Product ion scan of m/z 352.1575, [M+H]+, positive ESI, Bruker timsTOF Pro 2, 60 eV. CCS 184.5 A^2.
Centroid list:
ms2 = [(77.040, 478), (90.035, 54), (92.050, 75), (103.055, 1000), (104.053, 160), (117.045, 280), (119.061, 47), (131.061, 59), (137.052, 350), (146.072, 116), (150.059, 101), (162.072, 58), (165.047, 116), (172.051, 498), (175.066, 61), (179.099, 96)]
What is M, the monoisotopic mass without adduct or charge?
351.1495
Provide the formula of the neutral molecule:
C19H18FN5O
Assign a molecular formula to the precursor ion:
C19H19FN5O+
Functional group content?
amide; aniline nitrogen; benzene ring; pyrrolidine; aryl fluoride
Proposed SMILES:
O=C(Nc1c(F)cccc1N1CCCC1)c1ncn(-c2ccccc2)n1
